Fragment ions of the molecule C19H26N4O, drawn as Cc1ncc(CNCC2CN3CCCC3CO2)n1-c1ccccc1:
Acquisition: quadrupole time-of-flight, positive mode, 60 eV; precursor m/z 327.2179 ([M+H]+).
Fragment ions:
77.0390	24
91.0548	35
103.0551	75
117.0574	13
118.0656	29
130.0660	100
159.0927	19
171.0918	37
Ion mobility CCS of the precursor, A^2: 184.1
